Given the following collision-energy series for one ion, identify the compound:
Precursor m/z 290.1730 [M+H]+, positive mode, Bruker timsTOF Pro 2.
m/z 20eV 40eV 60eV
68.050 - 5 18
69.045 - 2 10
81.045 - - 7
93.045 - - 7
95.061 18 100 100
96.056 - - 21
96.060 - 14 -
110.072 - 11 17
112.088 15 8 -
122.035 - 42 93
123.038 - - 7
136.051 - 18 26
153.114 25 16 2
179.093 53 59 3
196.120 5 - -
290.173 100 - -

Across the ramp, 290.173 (C13H20N7O+) is the base peak at the low end and 95.061 (C5H7N2+) at the high end.
{"fragments": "179.093 C8H11N4O+; 153.114 C7H13N4+; 136.051 C6H6N3O+; 122.035 C5H4N3O+; 112.088 C5H10N3+; 110.072 C5H8N3+; 96.056 C4H6N3+; 95.061 C5H7N2+", "formula": "C13H19N7O", "smiles": "CN1CCn2nc(NC(=O)NCCc3cn[nH]c3)cc2C1"}
